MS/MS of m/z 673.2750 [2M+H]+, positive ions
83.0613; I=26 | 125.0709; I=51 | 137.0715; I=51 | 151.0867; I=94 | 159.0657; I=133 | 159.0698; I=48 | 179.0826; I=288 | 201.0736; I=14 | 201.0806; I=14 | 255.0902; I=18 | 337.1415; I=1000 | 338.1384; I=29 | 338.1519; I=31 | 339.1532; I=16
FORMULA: C17H16N6O2
GROUPS: benzene ring; pyrazole
SMILES: c1ccc2c(-c3noc(CCCc4nc(C5CC5)no4)n3)n[nH]c2c1
NAME: 3-{5-[3-(3-cyclopropyl-1,2,4-oxadiazol-5-yl)propyl]-1,2,4-oxadiazol-3-yl}-1H-indazole
INSTRUMENT: Bruker timsTOF Pro 2
COLLISION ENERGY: 40 eV
CCS: 245.6
